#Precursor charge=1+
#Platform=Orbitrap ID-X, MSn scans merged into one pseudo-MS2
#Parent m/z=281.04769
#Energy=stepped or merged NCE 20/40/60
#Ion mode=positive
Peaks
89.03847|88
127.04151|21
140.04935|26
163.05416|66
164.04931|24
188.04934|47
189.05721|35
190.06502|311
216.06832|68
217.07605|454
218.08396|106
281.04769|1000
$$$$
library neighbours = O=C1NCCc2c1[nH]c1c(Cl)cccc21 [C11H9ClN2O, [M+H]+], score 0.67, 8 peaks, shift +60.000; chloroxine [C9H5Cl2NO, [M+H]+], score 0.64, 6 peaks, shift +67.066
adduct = [M+H]+
formula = C16H9ClN2O
groups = phenol; benzene ring; aryl chloride
smiles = Oc1c(Cl)c2nc3ccccc3nc2c2ccccc12
name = 6-chlorobenzo[a]phenazin-5-ol
